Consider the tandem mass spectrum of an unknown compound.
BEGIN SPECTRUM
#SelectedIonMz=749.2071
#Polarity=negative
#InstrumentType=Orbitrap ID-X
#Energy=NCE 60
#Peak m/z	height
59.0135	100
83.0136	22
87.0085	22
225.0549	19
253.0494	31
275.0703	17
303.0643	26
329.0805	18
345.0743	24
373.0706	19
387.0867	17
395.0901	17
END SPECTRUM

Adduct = [M-H]-
Formula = C38H38O16
Smiles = CC(=O)OC(C)C1C(C)(O)CC(=O)C23OC12C(=O)c1ccc(-c2ccc4c(c2O)C(O)C25OC2(C4=O)C(C(C)OC(C)=O)C(C)(O)CC5=O)c(O)c1C3O
Name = Julichrome Q3-3
